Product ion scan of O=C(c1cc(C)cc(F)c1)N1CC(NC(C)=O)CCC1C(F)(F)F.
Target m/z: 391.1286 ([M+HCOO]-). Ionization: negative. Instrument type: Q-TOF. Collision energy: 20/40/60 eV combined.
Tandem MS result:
strong (>30%): 345.122
medium (5-30%): 243.094 285.105 305.111 325.116
weak (<5%): 233.046 263.100 277.116
